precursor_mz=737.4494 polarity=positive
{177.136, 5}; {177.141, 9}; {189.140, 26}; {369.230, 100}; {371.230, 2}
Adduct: [2M+H]+
Neutral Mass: 368.2212
Formula: C21H28N4O2
Fragments: 369.230 C21H29N4O2+, 189.140 C12H17N2+
Groups: alcohol, urea, benzene ring, pyridine, piperidine
Smiles: CC1CCN(c2ccc(CNC(=O)NC(CO)c3ccccc3)cn2)CC1
Instrument: Bruker timsTOF Pro 2
Collision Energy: 40 eV
Ccs: 270.5
